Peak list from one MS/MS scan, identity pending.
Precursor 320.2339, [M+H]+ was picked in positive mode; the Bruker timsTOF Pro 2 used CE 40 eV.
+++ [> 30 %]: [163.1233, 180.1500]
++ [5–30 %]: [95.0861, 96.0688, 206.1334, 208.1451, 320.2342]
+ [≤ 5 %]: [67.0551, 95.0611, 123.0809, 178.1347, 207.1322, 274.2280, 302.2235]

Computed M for [M+H]+: 320.2339 - 1.0073 = 319.2266
10 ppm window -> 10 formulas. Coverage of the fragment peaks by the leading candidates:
C18H29N3O2 +2.0 ppm, 90%
C11H26FN9O +6.9 ppm, 44%
C13H27F2N7 -9.3 ppm, 44%
The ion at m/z 302.2235 discriminates the candidates: C18H29N3O2 gives C18H28N3O+, while C13H27F2N7 offers no subformula.
C18H29N3O2 accounts for the largest share of fragment intensity and is selected (+2.0 ppm, RDBE 6).
Working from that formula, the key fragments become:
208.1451 C11H18N3O+, loss of C7H12O
180.1500 C10H18N3+, loss of C8H12O2
163.1233 C10H15N2+, loss of C8H15NO2
96.0688 C5H8N2+, loss of C13H22NO2
95.0861 C7H11+, loss of C11H19N3O2
For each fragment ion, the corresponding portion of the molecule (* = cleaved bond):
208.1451 *C(=O)N1CCC(Cc2nccn2C)CC1
180.1500 *N1CCC(Cc2nccn2C)CC1
163.1233 *CCC(CC*)Cc1nccn1C
96.0688 *Cc1nccn1C
It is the C18H29N3O2 compound drawn as C1CN(C(=O)C(O)C2CCCCC2)CCC1Cc1nccn1C.
